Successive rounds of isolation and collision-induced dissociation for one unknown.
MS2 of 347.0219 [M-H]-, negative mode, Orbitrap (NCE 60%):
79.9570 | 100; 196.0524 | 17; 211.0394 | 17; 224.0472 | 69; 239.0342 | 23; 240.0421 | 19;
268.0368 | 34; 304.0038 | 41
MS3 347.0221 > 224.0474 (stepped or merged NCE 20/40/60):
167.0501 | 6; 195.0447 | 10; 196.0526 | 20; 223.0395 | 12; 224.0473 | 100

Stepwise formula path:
C16H11O7S- -(C2H3O4S)-> C14H8O3-
- Formula: C16H12O7S
- SMILES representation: COc1ccc(-c2coc3cc(O)ccc3c2=O)cc1S(=O)(=O)O
